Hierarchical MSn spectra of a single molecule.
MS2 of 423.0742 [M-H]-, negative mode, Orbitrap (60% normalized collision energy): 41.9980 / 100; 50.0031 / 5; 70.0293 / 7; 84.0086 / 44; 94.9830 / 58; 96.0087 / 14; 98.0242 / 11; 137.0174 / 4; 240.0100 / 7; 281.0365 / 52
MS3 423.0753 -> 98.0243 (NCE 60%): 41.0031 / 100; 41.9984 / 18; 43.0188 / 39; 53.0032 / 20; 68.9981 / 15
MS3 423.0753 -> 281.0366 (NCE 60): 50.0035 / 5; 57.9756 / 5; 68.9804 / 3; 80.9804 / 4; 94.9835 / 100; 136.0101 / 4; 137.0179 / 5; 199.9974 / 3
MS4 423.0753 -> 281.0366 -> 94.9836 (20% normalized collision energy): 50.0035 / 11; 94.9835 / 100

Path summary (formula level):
C18H14F3N4O3S- -(C14H10F3N3OS)-> C4H4NO2-
C18H14F3N4O3S- -(C5H6N2O3)-> C13H8F3N2S-
1. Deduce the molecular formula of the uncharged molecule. C18H15F3N4O3S
2. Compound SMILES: Cc1nn(-c2cccc(C(F)(F)F)c2)c2sc(C(=O)NCC3CNC(=O)O3)cc12
